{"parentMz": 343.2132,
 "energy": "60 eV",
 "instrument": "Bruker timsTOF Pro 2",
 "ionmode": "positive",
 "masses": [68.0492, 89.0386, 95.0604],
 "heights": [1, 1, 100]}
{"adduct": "[M+H]+", "formula": "C19H26N4O2", "fragments": "95.0604 C5H7N2+", "smiles": "COCc1ccc(C(=O)N2CCCN(Cc3cnn(C)c3)CC2)cc1"}
